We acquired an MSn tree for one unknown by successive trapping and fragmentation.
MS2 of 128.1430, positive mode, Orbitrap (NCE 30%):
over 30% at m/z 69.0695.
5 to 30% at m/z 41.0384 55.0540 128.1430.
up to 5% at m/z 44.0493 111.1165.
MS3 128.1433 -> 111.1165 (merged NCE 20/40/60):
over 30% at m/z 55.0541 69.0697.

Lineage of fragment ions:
C8H18N+ -(H3N)-> C8H15+
Question: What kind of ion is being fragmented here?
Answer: [M+H-H2O]+
Question: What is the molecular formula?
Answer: C8H19NO
Question: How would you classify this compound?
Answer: Organooxygen compounds / Alcohols and polyols
Question: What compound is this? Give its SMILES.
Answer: OC(C)(C)CCCC(C)N
